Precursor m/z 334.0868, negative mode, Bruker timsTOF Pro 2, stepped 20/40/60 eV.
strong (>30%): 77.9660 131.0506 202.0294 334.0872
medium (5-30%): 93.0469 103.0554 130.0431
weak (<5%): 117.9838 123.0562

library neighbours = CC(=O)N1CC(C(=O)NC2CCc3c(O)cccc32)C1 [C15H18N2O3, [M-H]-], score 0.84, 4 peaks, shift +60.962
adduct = [M-H]-
candidate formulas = C15H17N3O4S (+0.3 ppm), C14H19ClFNO5 (+1.5 ppm), C12H19Cl2N5O2 (+7.4 ppm); 75 CHNOPSFCl formulas within 10 ppm
formula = C15H17N3O4S
smiles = n12ncc(S(=O)(=O)NC3CCc4c(O)cccc43)c1OCCC2
name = N-(4-hydroxy-2,3-dihydro-1H-inden-1-yl)-5H,6H,7H-pyrazolo[3,2-b][1,3]oxazine-3-sulfonamide
